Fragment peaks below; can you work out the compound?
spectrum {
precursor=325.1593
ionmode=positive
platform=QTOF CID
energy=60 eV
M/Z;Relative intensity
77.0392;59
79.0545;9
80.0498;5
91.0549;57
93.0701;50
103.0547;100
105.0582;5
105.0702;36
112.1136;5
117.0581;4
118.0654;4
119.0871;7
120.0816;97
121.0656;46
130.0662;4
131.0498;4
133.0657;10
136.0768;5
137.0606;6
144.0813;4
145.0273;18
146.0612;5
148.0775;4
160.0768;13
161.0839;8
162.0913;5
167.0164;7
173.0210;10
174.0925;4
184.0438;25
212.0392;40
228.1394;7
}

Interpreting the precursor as [M+H]+ gives M = 325.1593 - 1.0073, i.e. 324.1520 Da.
Of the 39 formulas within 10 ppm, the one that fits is C16H24N2O3S (+3.9 ppm, RDBE 6).
Subformula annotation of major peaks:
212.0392 C9H10NO3S+, loss of C7H15N
184.0438 C8H10NO2S+, loss of C8H15NO
160.0768 C10H10NO+, loss of C6H15NO2S
121.0656 C8H9O+, loss of C8H16N2O2S
120.0816 C8H10N+, loss of C8H15NO3S
105.0702 C8H9+, loss of C8H16N2O3S
103.0547 C8H7+, loss of C8H18N2O3S
93.0701 C7H9+, loss of C9H16N2O3S
77.0392 C6H5+, loss of C10H20N2O3S; phenyl
Fragment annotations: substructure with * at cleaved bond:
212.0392 *C(=O)c1cc(S(N)(=O)=O)cc(C)c1C
184.0438 *c1cc(S(N)(=O)=O)cc(C)c1C
105.0702 *c1cc(*)c(C)c(C)c1
103.0547 *c1cc(*)c(C)c(C)c1
The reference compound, C(=O)(c1cc(S(N)(=O)=O)cc(C)c1C)N1CCCCCC1C, has the formula C16H24N2O3S.
